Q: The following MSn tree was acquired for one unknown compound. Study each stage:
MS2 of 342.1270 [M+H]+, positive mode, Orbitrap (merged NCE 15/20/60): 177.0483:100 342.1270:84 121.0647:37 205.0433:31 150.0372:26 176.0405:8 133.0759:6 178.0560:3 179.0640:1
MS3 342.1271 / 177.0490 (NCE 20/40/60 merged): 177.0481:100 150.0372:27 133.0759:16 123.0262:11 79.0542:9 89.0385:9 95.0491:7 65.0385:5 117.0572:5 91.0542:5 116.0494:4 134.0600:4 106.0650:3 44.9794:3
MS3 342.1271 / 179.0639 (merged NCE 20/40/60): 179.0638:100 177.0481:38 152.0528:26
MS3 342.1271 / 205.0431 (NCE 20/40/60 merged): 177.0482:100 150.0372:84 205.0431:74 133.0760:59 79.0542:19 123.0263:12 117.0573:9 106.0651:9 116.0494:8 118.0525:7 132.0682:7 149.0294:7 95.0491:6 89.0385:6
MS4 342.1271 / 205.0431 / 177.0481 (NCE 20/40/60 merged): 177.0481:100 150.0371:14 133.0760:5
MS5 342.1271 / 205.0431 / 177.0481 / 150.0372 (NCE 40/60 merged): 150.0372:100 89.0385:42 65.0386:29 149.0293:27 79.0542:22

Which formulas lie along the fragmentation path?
C18H20N3O2S+, minus C9H11NO2 gives C9H9N2S+
C18H20N3O2S+, minus C9H9NO2 gives C9H11N2S+
C18H20N3O2S+, minus C8H11NO gives C10H9N2OS+, minus CO gives C9H9N2S+, minus CHN gives C8H8NS+
Q: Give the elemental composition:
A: C18H19N3O2S
Q: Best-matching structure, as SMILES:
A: COc1ccc(CNC(=O)c2sc3nc(C)cc(C)c3c2N)cc1
